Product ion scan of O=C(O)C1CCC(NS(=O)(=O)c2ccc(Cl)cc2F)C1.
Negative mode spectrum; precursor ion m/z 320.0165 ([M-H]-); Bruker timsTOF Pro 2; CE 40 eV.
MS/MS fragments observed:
mz,intensity
77.966,144
108.985,35
123.997,35
128.992,91
144.002,105
174.963,22
187.958,870
207.965,999
CCS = 165.7
